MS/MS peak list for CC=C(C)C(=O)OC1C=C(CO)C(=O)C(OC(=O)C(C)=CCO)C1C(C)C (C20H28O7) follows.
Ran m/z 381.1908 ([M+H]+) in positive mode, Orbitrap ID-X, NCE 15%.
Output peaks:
   Product m/z        int [%]     assignment
--------------------------------------------
        83.049            100         C5H7O+
        99.044             80        C5H7O2+
       265.143             52      C15H21O4+
        71.049             48         C4H7O+
       165.091             29      C10H13O2+
       263.128             23      C15H19O4+
       247.133             21      C15H19O3+
       123.044             16        C7H7O2+
       281.139             11      C15H21O5+
       137.096              8        C9H13O+
        55.054              7          C4H7+
       147.080              3       C10H11O+
